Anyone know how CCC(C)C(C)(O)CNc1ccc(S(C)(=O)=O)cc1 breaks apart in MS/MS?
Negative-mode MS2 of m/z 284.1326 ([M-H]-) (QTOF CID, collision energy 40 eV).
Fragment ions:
>30%: m/z 139.994 155.017
5-30%: m/z 63.963 78.987 105.059 121.054 169.022
